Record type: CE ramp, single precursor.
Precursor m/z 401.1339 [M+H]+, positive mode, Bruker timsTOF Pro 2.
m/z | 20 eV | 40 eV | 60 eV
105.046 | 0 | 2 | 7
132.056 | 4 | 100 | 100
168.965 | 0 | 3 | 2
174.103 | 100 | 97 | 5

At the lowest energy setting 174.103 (C10H12N3+) is the base peak; at the highest, 132.056 (C7H6N3+) is.
FRAGMENTS: 174.103 C10H12N3+; 132.056 C7H6N3+
FORMULA: C20H25BrN4
SMILES: CC(C)n1ncc2cc(CNC(C)(C)Cc3ccc(Br)cc3)cnc21
NAME: [1-(4-bromophenyl)-2-methylpropan-2-yl]({[1-(propan-2-yl)-1H-pyrazolo[3,4-b]pyridin-5-yl]methyl})amine
